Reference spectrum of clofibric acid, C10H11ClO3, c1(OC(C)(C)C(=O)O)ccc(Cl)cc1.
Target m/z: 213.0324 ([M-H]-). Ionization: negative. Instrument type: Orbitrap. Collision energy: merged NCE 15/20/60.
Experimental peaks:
>30%: 126.9951
5-30%: 85.0290
<5%: 213.0310
